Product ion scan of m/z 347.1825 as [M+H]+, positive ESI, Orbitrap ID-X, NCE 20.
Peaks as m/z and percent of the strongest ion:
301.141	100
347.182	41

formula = C16H22N6O3
smiles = CCOCCn1c(-n2nc(C)c(C)c2C)nc2c1c(=O)[nH]c(=O)n2C
